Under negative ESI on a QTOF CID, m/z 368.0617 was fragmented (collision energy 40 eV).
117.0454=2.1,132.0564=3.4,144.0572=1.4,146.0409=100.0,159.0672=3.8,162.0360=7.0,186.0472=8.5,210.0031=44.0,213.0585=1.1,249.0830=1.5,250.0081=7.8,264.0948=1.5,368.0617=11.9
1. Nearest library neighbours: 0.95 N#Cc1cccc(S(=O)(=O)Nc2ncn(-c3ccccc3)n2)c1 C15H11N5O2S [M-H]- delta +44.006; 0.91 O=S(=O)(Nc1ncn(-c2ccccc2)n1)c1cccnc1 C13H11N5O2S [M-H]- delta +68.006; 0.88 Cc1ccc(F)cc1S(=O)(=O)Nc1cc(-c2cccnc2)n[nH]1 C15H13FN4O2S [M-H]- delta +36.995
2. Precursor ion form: [M-H]-
3. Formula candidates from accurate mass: C17H12FN5O2S (-1.6 ppm), C16H19NO5S2 (-4.0 ppm), C17H17F2NO2S2 (+5.7 ppm), C8H15ClF3N5O6 (+7.3 ppm); 139 CHNOPSFCl formulas within 10 ppm
4. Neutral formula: C17H12FN5O2S
5. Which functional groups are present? sulfonamide; benzene ring; pyridine; aryl fluoride
6. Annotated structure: c1cccc(-n2cnc(NS(=O)(=O)c3cnc4ccc(F)cc4c3)n2)c1
